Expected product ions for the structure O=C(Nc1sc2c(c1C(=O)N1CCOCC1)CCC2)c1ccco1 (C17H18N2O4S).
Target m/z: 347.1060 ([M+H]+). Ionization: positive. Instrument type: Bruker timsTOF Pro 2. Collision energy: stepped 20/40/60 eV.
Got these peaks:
260.0380 | 100 C13H10NO3S+; 95.0132 | 50 C5H3O2+; 88.0760 | 15 C4H10NO+; 192.0119 | 10 C9H6NO2S+; 204.0496 | 3 C11H10NOS+; 232.0437 | 2 C12H10NO2S+
